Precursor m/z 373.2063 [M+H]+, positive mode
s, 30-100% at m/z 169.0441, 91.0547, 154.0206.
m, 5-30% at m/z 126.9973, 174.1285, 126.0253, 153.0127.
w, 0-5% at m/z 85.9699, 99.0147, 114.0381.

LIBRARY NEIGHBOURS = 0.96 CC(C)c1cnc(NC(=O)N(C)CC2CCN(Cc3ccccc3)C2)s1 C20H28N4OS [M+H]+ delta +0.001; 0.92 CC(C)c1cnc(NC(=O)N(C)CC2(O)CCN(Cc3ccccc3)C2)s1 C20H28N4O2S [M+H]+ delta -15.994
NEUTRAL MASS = 372.1984
CANDIDATE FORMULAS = C20H28N4OS (+1.7 ppm), C14H30F2N4O3S (-4.4 ppm), C17H26F2N4O3 (+4.6 ppm), C14H33ClN4O3S (+7.6 ppm), C12H29FN6O4S (+9.5 ppm); 58 CHNOPSFCl formulas within 10 ppm
FORMULA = C20H28N4OS
SMILES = CC(C)c1cnc(NC(=O)N(C)C2CCN(Cc3ccccc3)CC2)s1
INSTRUMENT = Bruker timsTOF Pro 2
COLLISION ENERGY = 60 eV
CCS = 190.6
